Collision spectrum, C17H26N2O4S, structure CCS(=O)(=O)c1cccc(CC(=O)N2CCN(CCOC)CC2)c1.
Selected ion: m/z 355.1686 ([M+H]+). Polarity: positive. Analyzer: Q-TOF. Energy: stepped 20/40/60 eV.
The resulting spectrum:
|peak_mz|Abund|assignment|
|:-:|:-:|:-:|
|84.081|3|C5H10N+|
|90.047|3|C7H6+|
|91.054|2|C7H7+|
|102.092|2|C5H12NO+|
|113.108|17|C6H13N2+|
|145.134|11|C7H17N2O+|
|155.017|7|C7H7O2S+|
|183.048|20|C9H11O2S+|
|187.100|6|C12H13NO+|
|252.069|2|C12H14NO3S+|
|254.085|2|C12H16NO3S+|
|280.101|13|C14H18NO3S+|
|312.127|8|C15H22NO4S+|
|323.143|42|C16H23N2O3S+|
|355.169|100|C17H27N2O4S+|
